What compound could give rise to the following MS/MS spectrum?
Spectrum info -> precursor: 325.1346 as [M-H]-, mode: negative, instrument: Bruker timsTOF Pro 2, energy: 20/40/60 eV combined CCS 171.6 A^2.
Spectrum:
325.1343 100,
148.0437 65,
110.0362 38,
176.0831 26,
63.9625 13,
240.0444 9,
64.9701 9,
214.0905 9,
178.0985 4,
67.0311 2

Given [M-H]-, one obtains M = 325.1346 + 1.0073 = 326.1419 Da.
Q: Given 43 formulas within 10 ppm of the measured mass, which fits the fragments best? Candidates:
C14H22N4O3S +1.9 ppm, 100%
C12H27N2O4PS -3.2 ppm, 95%
C13H27ClN2O3S -3.7 ppm, 95%
C17H18F4N2 +3.9 ppm, 87%
C15H15FN8 +4.6 ppm, 87%
Scoring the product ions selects C14H22N4O3S (mass error +1.9 ppm, RDBE 6).
Annotated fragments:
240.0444 C9H10N3O3S-, loss of C5H11N
214.0905 C10H16NO2S-, loss of C4H5N3O
178.0985 C9H12N3O-, loss of C5H9NO2S
176.0831 C9H10N3O-, loss of C5H11NO2S
148.0437 C5H10NO2S-, loss of C9H11N3O
110.0362 C4H4N3O-, loss of C10H17NO2S
64.9701 HO2S-, loss of C14H20N4O
63.9625 O2S-, loss of C14H21N4O
The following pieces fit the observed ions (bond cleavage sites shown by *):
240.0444 *S(=O)(=O)C1CCCN(C(=O)c2cc[nH]n2)C1
214.0905 *CCCC(C*)S(=O)(=O)NC1CCCC1
178.0985 *C1CCCN(C(=O)c2cc[nH]n2)C1
176.0831 *C1CCCN(C(=O)c2cc[nH]n2)C1
Which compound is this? N-cyclopentyl-1-(1H-pyrazole-3-carbonyl)piperidine-3-sulfonamide, C14H22N4O3S, SMILES O=C(c1cc[nH]n1)N1CCCC(S(=O)(=O)NC2CCCC2)C1.
